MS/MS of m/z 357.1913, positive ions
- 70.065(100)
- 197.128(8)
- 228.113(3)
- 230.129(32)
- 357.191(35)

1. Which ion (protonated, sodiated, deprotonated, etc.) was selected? [M+H]+
2. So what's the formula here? C19H24N4O3
3. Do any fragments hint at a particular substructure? 70.065 = pyrrolinium (proline/pyrrolidine immonium)
4. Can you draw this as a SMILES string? Cc1cccc(-c2noc(C3CCCN3C(=O)NCC3CCCO3)n2)c1
5. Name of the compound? 2-[3-(3-METHYLPHENYL)-1,2,4-OXADIAZOL-5-YL]-N-[(OXOLAN-2-YL)METHYL]PYRROLIDINE-1-CARBOXAMIDE
6. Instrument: Orbitrap ID-X
7. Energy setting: 20% (normalized)
